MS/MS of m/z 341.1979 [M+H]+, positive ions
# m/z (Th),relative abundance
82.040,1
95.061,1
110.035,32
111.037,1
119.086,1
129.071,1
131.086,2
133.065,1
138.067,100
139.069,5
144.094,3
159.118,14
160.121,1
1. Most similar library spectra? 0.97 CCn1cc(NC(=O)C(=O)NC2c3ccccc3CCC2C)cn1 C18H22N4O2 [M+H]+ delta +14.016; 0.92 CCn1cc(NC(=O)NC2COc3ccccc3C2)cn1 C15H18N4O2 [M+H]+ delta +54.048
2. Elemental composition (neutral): C19H24N4O2
3. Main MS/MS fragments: 159.118 C12H15+, 138.067 C6H8N3O+, 110.035 C4H4N3O+
4. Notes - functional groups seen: amide; benzene ring; pyrrolidine; pyrazole
5. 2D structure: CCn1cc(NC(=O)C(=O)N2CCCC2c2cccc(C)c2C)cn1
6. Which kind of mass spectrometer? Bruker timsTOF Pro 2
7. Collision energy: 40 eV
8. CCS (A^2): 190.3
